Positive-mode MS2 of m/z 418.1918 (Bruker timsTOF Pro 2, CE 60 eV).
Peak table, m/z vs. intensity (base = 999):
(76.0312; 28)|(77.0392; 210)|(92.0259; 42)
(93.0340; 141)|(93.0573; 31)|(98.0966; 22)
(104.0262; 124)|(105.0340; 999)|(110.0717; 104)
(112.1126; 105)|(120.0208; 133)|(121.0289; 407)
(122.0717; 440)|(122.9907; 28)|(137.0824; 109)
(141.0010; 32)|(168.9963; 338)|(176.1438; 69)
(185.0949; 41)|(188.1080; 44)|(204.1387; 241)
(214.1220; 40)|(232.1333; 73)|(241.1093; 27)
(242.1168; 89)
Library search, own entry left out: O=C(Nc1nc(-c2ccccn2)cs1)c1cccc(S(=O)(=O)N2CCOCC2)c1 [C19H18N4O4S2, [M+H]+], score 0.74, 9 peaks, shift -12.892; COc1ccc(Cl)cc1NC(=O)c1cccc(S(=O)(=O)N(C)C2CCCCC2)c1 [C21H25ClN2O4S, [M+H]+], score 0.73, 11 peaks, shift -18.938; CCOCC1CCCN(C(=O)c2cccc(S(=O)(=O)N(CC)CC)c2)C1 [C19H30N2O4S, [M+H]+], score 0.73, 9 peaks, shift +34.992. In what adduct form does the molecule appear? [M+H]+. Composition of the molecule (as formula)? C20H27N5O3S. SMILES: CC1CC(C)CN(S(=O)(=O)c2cccc(C(=O)NCc3nnc4n3CCC4)c2)C1. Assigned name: 3-[(3,5-dimethylpiperidin-1-yl)sulfonyl]-N-({5H,6H,7H-pyrrolo[2,1-c][1,2,4]triazol-3-yl}methyl)benzamide.
